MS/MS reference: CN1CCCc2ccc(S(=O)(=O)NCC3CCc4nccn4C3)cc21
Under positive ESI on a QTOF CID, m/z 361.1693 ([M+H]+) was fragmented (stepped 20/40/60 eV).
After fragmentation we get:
81.045 (2, C4H5N2+), 82.053 (5, C4H6N2+), 95.061 (8, C5H7N2+), 96.068 (8, C5H8N2+), 107.061 (2, C6H7N2+), 118.066 (3, C8H8N+), 121.077 (24, C7H9N2+), 131.073 (3, C9H9N+), 135.092 (3, C8H11N2+), 146.097 (25, C10H12N+), 151.110 (2), 297.207 (3), 361.170 (100, C18H25N4O2S+)
Collision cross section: 188.5
